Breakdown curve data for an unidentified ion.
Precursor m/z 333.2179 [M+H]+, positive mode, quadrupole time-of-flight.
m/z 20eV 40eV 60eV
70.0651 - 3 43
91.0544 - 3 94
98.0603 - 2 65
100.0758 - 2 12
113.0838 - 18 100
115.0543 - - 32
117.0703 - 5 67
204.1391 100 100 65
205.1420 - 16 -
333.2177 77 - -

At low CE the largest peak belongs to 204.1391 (C13H18NO+); by high CE, 113.0838 (C6H11NO+) is largest.
Question: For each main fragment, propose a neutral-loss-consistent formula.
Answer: 204.1391 C13H18NO+, 117.0703 C9H9+, 115.0543 C9H7+, 113.0838 C6H11NO+, 100.0758 C5H10NO+, 98.0603 C5H8NO+, 91.0544 C7H7+, 70.0651 C4H8N+
Question: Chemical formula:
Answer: C19H28N2O3
Question: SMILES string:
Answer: c1(CC2CN(C(C)C(=O)NCC3CCCO3)CCO2)ccccc1
